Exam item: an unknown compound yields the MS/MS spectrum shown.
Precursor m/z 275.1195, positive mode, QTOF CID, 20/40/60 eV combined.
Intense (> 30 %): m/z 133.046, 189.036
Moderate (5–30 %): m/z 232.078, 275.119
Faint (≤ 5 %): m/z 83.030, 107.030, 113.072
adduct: [M+H]+
formula: C15H15FN2O2
groups: amide, secondary amine, benzene ring, piperazine, furan, aryl fluoride
smiles: c1cc(F)ccc1-c1ccc(C(=O)N2CCNCC2)o1
